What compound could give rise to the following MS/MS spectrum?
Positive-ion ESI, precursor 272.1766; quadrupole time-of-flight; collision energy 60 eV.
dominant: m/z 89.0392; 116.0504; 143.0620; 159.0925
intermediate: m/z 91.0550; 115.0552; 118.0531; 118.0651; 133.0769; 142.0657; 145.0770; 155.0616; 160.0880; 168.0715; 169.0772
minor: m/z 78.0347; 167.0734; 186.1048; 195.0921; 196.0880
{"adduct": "[M+H]+", "formula": "C16H21N3O", "smiles": "Cc1ccc2ncnc(NC3CC(OC(C)C)C3)c2c1"}
